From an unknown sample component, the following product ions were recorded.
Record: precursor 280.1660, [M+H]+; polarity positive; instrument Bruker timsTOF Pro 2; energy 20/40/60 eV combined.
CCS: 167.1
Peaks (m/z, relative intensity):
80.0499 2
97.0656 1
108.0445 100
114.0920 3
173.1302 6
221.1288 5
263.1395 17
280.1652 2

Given [M+H]+, one obtains M = 280.1660 - 1.0073 = 279.1587 Da.
With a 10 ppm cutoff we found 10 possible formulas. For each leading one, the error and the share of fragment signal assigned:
C14H21N3O3 +1.5 ppm, 93%
C12H23F2N3S +2.3 ppm, 14%
C8H22N7O2P +5.2 ppm, 5%
m/z 108.0445 fits C14H21N3O3 (as C6H6NO+) and rules out C12H23F2N3S.
We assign C14H21N3O3, which fits the MS/MS peaks best (+1.5 ppm; RDBE = 6).
Product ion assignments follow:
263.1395 C14H19N2O3+, loss of ammonia (H3N)
221.1288 C12H17N2O2+, loss of C2H5NO
173.1302 C8H17N2O2+, loss of C6H5NO
114.0920 C6H12NO+, loss of C8H10N2O2
108.0445 C6H6NO+, loss of C8H16N2O2
Likely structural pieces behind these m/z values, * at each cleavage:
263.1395 *C(=O)CC(NC(=O)c1cc[nH]c1C)C1CCOCC1
221.1288 *C(NC(=O)c1cc[nH]c1C)C1CCOCC1
173.1302 *NC(CC(N)=O)C1CCOCC1
114.0920 *NC(*)C1CCOCC1
Output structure NC(=O)CC(NC(=O)c1cc[nH]c1C)C1CCOCC1, formula C14H21N3O3.
